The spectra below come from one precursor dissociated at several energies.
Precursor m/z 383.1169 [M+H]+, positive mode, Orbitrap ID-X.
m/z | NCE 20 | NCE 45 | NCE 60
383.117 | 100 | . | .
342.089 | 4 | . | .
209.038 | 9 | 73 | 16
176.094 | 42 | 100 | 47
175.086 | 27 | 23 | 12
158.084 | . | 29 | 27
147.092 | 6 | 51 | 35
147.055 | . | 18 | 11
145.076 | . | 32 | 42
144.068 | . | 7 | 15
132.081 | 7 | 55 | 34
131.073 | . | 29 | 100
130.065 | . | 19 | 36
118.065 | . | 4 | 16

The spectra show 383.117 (C19H19N4O3S+) as the strongest signal at low energy, with 131.073 (C9H9N+) taking its place at high energy.
Fragments: 209.038 C9H9N2O2S+, 176.094 C10H12N2O+, 175.086 C10H11N2O+, 158.084 C10H10N2+, 147.092 C9H11N2+, 147.055 C8H7N2O+, 145.076 C9H9N2+, 144.068 C9H8N2+
Formula: C19H18N4O3S
Smiles: O=C1CCCc2cc(NS(=O)(=O)c3cnn(-c4ccccc4)c3)ccc2N1
